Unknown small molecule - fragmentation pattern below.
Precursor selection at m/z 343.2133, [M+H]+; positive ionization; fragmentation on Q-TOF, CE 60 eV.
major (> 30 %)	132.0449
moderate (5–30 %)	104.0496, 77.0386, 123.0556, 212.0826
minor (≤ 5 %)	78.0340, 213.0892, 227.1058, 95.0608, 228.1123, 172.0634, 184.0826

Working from [M+H]+: M = 343.2133 - 1.0073 = 342.2060 Da.
34 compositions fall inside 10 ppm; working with C19H26N4O2 (+1.3 ppm; RDBE 9).
Observed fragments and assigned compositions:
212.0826 C12H10N3O+, loss of C7H17NO
132.0449 C8H6NO+, loss of C11H21N3O
123.0556 C6H7N2O+, loss of C13H20N2O
104.0496 C7H6N+, loss of C12H21N3O2
78.0340 C5H4N+, loss of C14H23N3O2
77.0386 C6H5+, loss of C13H22N4O2; phenyl
Portions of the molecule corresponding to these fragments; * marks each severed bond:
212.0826 *c1cccc(NC(=O)c2cc(C)nn2C)c1
132.0449 *Cc1cccc(NC(*)=O)c1
123.0556 *C(=O)c1cc(C)nn1C
104.0496 *Cc1cccc(N*)c1
Result: N-(3-{[4-(hydroxymethyl)piperidin-1-yl]methyl}phenyl)-1,3-dimethyl-1H-pyrazole-5-carboxamide | C19H26N4O2 | Cc1cc(C(=O)Nc2cccc(CN3CCC(CO)CC3)c2)n(C)n1
